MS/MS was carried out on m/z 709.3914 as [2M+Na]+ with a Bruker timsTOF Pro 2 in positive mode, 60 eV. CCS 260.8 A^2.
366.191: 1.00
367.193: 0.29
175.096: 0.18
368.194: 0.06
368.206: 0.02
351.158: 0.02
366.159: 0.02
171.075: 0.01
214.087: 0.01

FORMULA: C18H25N5O2
RDBE: 9
SMILES: COc1ccc(C)cc1C(C)NC(=O)N1CCC(c2nnc[nH]2)CC1
